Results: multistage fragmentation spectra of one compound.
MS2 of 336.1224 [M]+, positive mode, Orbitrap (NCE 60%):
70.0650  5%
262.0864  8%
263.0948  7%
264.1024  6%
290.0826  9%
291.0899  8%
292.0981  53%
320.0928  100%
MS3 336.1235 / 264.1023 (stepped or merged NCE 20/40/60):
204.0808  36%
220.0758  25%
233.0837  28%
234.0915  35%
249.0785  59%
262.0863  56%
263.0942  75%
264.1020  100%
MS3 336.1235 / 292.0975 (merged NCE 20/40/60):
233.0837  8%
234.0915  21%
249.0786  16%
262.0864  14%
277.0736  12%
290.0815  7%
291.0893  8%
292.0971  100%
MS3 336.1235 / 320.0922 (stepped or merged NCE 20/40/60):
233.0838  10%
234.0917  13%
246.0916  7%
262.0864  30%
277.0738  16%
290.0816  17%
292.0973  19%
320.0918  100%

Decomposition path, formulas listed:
C20H18NO4+, minus C3H4O2 gives C17H14NO2+
C20H18NO4+, minus C2H4O gives C18H14NO3+
C20H18NO4+, minus CH4 gives C19H14NO4+
1. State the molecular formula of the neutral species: C20H18NO4+
2. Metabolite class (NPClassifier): Alkaloids > Tyrosine alkaloids > Protoberberine alkaloids
3. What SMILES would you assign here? COc1cc2c(cc1OC)-c1cc3ccc4c(c3c[n+]1CC2)OCO4
4. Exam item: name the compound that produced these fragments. Epiberberine
5. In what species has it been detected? Coptis chinensis, Corydalis yanhusuo, Coptis japonica and others
